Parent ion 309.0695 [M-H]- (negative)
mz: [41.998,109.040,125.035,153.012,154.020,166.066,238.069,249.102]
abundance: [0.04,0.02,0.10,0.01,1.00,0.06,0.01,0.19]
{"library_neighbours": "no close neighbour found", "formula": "C17H14N2O2S", "diagnostic_ions": "41.998 = cyanate", "groups": "ketone, thioether, benzene ring, pyrimidine", "smiles": "Cc1cc(=O)nc(SCC(=O)c2cccc3ccccc23)[nH]1", "instrument": "Orbitrap ID-X", "collision_energy": "NCE 30%"}
